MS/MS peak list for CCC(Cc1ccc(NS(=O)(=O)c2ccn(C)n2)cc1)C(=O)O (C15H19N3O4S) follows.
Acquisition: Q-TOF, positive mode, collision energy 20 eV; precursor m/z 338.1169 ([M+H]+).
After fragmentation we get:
+++, 30-100% at m/z 250.0652	193.1105	106.0656.
++, 5-30% at m/z 320.1068	292.1123	175.1000.
+, 0-5% at m/z 238.0544.
